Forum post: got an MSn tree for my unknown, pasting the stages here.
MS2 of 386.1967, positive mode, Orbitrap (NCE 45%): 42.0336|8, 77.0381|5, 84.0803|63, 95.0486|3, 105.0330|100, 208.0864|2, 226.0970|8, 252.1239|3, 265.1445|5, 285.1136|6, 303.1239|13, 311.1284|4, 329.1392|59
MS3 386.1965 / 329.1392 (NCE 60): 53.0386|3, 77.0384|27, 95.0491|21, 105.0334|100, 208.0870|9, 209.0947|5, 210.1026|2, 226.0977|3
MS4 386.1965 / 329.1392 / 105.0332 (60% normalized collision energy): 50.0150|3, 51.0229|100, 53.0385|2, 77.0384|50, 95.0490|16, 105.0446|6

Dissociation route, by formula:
C23H24N5O+, minus C3H7N gives C20H17N4O+
What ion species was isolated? [M+H]+. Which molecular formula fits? C23H23N5O. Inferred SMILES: Cc1ccc2nc(N3CCN(C)CC3)c(-c3noc(-c4ccccc4)n3)cc2c1.
